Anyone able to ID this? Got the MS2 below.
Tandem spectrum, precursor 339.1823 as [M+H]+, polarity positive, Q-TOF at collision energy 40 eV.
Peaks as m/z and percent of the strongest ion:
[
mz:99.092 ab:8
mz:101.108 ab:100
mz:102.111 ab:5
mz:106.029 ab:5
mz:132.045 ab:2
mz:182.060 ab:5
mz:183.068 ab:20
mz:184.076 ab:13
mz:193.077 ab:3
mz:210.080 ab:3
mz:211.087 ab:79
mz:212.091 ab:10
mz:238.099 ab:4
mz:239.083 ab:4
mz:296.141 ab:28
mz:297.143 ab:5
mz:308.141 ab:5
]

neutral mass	338.1743
fragments	296.141 C17H18N3O2+; 211.087 C13H11N2O+; 101.108 C5H13N2+
formula	C19H22N4O2
rdbe	11
groups	amide, tertiary amine, benzene ring, pyridine, piperazine
smiles	CN1CCN(C(=O)Cc2cccc(NC(=O)c3ccncc3)c2)CC1
